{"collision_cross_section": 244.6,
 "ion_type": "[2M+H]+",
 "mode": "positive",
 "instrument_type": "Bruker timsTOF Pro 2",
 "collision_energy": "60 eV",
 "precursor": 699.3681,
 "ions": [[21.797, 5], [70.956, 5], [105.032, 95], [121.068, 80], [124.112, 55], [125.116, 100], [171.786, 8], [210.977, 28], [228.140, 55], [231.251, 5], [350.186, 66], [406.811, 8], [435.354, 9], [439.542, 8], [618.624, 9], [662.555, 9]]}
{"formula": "C21H23N3O2", "fragments": "350.186 C21H24N3O2+; 228.140 C15H18NO+; 124.112 C8H14N+; 105.032 C7H5O+", "diagnostic_ions": "105.032 = benzoyl", "smiles": "c1(C(=O)N2CCCC3(NC(=O)c4cccnc4)CCCC23)ccccc1"}
